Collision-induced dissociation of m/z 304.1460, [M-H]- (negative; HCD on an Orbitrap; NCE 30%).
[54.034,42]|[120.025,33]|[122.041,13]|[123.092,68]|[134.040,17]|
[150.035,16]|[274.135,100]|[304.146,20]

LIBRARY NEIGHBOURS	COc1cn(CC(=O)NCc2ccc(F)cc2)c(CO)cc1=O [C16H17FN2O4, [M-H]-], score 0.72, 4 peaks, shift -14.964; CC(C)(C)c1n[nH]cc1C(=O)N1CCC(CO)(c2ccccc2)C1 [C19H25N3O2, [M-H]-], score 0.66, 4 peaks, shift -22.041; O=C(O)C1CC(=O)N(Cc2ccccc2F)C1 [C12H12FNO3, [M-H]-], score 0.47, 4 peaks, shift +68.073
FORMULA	C16H20FN3O2
PRECURSOR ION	C16H19FN3O2-
FRAGMENTS	274.135 C15H17FN3O-; 134.040 C8H5FN-; 123.092 C7H11N2-; 122.041 C7H5FN-; 120.025 C7H3FN-
NEUTRAL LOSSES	CH2O (formaldehyde) to 274.135
SMILES	CC(C)c1cc(C(=O)NC(CO)c2ccc(F)cc2)n(C)n1
